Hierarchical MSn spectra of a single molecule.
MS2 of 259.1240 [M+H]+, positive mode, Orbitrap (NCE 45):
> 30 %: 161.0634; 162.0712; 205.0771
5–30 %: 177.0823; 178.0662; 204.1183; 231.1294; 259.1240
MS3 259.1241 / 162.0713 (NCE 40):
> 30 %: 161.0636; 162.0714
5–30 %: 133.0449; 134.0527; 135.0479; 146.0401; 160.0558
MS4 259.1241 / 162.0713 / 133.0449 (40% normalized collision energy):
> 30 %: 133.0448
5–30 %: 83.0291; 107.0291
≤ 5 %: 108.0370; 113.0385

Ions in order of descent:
C15H16FN2O+, minus C5H7NO gives C10H9FN+, minus CH3N gives C9H6F+
Question: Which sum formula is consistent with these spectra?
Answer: C15H15FN2O
Question: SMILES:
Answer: Cc1cc(C(=O)NCC2CC2)c2ccc(F)cc2n1
